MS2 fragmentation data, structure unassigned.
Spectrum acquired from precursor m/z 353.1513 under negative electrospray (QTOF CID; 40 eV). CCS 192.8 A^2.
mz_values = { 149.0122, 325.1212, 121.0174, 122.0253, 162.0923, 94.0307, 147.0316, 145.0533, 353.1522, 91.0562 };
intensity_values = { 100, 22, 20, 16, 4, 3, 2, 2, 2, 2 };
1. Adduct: [M-H]-
2. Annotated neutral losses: C2H4 (ethylene) to 325.1212
3. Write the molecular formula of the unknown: C20H22N2O4
4. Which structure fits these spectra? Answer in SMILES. CCN(CC(=O)Nc1ccc2c(c1)OCCO2)C(=O)c1cccc(C)c1
